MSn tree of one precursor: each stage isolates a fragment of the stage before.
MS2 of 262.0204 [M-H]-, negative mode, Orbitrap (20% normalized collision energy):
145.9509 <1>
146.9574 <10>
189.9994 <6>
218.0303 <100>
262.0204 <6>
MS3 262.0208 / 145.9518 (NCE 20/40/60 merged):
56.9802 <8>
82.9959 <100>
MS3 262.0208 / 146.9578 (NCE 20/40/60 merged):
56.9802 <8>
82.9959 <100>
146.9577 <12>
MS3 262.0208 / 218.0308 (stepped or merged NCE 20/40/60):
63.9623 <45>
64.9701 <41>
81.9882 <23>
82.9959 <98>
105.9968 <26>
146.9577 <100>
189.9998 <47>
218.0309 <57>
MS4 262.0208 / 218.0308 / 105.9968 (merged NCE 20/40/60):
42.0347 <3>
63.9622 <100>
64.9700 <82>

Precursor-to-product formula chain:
C9H12NO4S2-, minus C5H9NO2 gives C4H3O2S2-
C9H12NO4S2-, minus CO2 gives C8H12NO2S2-, minus C6H8S gives C2H4NO2S-
Q: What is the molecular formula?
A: C9H13NO4S2
Q: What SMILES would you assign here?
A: CCN(CC)S(=O)(=O)c1csc(C(=O)O)c1
